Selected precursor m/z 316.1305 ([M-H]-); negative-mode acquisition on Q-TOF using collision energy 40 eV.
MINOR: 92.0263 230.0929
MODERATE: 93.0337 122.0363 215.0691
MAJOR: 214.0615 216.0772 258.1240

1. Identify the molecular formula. C16H19N3O4
2. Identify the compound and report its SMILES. Cc1cc(NC(=O)c2cccc(OCC(=O)O)c2)nn1C(C)C
